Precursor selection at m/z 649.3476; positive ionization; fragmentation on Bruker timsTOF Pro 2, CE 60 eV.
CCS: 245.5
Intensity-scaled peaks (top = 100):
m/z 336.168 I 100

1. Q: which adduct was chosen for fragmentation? [2M+Na]+
2. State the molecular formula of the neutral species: C18H23N3O2
3. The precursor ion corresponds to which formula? C36H46N6NaO4+
4. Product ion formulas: 336.168 C18H23N3NaO2+
